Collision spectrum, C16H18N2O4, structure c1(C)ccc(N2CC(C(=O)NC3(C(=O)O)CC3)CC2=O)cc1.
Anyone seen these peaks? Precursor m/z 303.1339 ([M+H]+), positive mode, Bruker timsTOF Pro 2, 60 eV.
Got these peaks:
77.039 (70), 91.055 (699), 93.070 (124), 105.058 (34), 106.065 (23), 117.058 (46), 118.066 (88), 120.081 (999), 130.066 (70), 131.073 (70), 132.045 (31), 146.096 (27)
CCS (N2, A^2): 169.8
